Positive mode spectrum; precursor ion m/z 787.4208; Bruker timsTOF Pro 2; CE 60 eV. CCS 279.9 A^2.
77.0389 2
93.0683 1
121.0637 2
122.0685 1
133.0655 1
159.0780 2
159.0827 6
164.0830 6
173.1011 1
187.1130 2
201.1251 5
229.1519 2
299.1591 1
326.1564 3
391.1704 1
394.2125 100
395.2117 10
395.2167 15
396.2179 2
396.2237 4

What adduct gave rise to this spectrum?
[2M+H]+
State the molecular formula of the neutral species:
C23H27N3O3
Label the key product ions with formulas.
394.2125 C23H28N3O3+; 164.0830 C8H10N3O+
Any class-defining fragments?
77.0389 = phenyl
Notes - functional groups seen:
amide, methoxy, benzene ring
What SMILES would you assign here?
COc1ccc(C2(C(=O)N3CCc4nn(C)c(=O)cc4C3)CC3(CCC3)C2)cc1
